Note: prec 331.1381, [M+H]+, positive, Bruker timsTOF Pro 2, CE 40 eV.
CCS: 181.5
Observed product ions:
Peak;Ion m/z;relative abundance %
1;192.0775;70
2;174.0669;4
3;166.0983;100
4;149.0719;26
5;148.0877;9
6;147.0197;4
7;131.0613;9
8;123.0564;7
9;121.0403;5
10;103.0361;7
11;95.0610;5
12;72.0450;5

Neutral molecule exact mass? 330.1304. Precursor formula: C14H18F3N4O2+. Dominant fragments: 192.0775 C9H10N3O2+; 147.0197 C7H3N2O2+; 103.0361 C5H5F2+; 72.0450 C3H6NO+. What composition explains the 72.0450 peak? C3H6NO+. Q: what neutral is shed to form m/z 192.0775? C5H8F3N. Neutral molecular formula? C14H17F3N4O2. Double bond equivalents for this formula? 7. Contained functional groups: amide; urea; pyridine; trifluoromethyl. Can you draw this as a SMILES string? CN(C)C(=O)c1ccnc(NC(=O)NCC2CC2C(F)(F)F)c1.
